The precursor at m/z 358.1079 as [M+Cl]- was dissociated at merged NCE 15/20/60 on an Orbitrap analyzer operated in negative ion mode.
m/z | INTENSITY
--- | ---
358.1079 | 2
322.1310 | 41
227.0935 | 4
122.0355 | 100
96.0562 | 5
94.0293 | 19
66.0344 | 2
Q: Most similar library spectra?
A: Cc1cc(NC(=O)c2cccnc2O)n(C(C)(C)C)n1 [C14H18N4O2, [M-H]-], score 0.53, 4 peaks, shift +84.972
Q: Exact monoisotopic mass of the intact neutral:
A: 323.1382
Q: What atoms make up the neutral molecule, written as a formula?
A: C17H17N5O2
Q: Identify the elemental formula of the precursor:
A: C17H17ClN5O2-
Q: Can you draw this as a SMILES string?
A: Cc1cn[nH]c1NC(=O)Nc1ccc(Cn2ccccc2=O)cc1
